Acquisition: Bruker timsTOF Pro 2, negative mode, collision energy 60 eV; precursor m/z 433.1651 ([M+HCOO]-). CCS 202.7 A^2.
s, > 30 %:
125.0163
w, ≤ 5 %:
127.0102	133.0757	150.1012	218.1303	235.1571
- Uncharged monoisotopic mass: 388.1666
- Formula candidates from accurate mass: C20H25ClN4O2 (+0.8 ppm), C12H29ClN6O4S (+2.4 ppm), C15H23ClF2N8 (-8.6 ppm); 106 CHNOPSFCl formulas within 10 ppm
- Write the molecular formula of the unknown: C20H25ClN4O2
- Major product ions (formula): 218.1303 C12H16N3O-, 125.0163 C7H6Cl-
- SMILES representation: CC(C)NC(=O)c1cnn2c1CC(CNC(=O)Cc1cccc(Cl)c1)CC2
